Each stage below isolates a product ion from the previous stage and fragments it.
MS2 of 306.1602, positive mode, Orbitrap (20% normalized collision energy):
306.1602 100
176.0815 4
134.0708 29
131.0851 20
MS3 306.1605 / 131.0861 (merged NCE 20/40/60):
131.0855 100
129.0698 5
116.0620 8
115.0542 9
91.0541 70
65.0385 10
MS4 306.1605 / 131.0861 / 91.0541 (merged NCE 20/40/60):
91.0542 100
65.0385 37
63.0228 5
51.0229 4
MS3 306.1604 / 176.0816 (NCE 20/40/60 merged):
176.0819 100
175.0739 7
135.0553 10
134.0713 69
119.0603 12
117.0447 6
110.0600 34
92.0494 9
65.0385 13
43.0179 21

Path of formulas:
C19H20N3O+, minus C9H9N3O gives C10H11+, minus C3H4 gives C7H7+
C19H20N3O+, minus C10H10 gives C9H10N3O+
adduct: [M+H]+
formula: C19H19N3O
smiles: c1ccc(C)c(-c2noc(CC3CCCc4ccccc43)n2)n1
